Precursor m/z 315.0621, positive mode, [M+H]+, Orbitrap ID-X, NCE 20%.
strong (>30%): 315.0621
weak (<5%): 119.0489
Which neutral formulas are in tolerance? C16H14N2OS2 (+0.2 ppm), C8H16ClN4O5P (+0.4 ppm), C12H11FN2O7 (-0.7 ppm), C18H9F3O2 (-2.0 ppm), C15H10N2O6 (+3.0 ppm); 38 CHNOPSFCl formulas within 5 ppm. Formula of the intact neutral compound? C16H14N2OS2. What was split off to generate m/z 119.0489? C8H8N2S2. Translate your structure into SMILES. Cc1ccccc1C(=O)Nc1ccc2nc(SC)sc2c1.
